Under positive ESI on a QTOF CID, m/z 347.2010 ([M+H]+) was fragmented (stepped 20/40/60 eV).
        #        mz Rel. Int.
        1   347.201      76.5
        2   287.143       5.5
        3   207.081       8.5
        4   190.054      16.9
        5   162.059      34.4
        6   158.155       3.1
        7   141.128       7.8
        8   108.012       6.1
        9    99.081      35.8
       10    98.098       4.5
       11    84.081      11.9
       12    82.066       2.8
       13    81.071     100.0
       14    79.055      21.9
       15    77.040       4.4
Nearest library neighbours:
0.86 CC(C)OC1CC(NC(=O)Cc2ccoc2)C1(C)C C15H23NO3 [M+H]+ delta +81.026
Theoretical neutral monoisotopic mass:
346.1926
Which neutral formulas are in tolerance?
C16H30N2O4S (+3.2 ppm), C19H26F4O (+5.0 ppm), C13H26N6O5 (-7.9 ppm); 36 CHNOPSFCl formulas within 10 ppm
Assigned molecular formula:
C16H30N2O4S
Annotate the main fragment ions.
190.054 C7H12NO3S+; 162.059 C6H12NO2S+; 99.081 C6H11O+; 81.071 C6H9+; 79.055 C6H7+
Diagnostic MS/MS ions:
84.081 = tetrahydropyridinium (piperidine type)
Structural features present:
amide; sulfonamide; piperidine
Please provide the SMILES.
CC(C)OC1CC(NC(=O)C2CCN(S(C)(=O)=O)CC2)C1(C)C
